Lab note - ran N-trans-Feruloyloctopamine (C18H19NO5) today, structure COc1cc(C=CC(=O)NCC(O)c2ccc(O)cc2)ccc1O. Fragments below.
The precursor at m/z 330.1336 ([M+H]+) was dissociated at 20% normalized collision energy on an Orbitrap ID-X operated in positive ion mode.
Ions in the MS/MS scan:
145.0650 2 [C10H9O+]
177.0549 100 [C10H9O3+]
312.1235 9 [C18H18NO4+]
